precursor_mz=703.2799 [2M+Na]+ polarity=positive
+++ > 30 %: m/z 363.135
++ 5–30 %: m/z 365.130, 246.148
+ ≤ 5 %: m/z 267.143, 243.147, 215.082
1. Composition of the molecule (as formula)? C16H24N2O4S
2. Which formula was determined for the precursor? C32H48N4NaO8S2+
3. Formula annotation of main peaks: 363.135 C16H24N2NaO4S+, 246.148 C15H20NO2+
4. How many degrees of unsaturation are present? 6
5. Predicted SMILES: COc1ccccc1CC(=O)N1CCCCC1CNS(C)(=O)=O
6. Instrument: Bruker timsTOF Pro 2
7. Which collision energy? 60 eV
8. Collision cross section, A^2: 239.5
